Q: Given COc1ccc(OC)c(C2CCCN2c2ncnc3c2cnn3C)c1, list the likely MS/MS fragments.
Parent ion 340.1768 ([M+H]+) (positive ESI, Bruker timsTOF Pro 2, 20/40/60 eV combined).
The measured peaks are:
91.0549	6 [C7H7+]
121.0653	13 [C8H9O+]
137.0601	6 [C8H9O2+]
145.0651	7 [C10H9O+]
160.0884	10
161.0601	14 [C10H9O2+]
162.0767	17 [C7H8N5+]
176.0838	10
191.1072	19 [C12H15O2+]
202.1091	37 [C10H12N5+]
340.1784	100 [C18H22N5O2+]
CCS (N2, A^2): 178.7
